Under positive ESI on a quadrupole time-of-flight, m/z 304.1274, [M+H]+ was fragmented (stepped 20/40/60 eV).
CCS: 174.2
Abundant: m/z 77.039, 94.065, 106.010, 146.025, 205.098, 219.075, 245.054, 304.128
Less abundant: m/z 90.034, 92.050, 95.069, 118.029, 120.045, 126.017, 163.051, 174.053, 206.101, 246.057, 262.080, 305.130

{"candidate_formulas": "C10H17F4N3O3 (-1.6 ppm), C8H22N3O7P (+1.9 ppm), C13H16F3N3O2 (+2.2 ppm), C8H17ClF3N7 (+5.0 ppm); 32 CHNOPSFCl formulas within 10 ppm", "formula": "C13H16F3N3O2", "smiles": "CC(C)NC(=O)Nc1cccc(C(=O)NCC(F)(F)F)c1"}
